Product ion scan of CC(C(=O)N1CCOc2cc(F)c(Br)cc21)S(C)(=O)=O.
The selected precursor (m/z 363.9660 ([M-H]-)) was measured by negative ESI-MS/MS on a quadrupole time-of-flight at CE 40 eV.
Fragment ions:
strong (>30%): 78.919 [Br-] 229.963 [C8H6BrFNO-]
medium (5-30%): 130.029 [C8H4NO-]
weak (<5%): 130.032 [C5H8NOS-] 150.048
CCS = 166.2
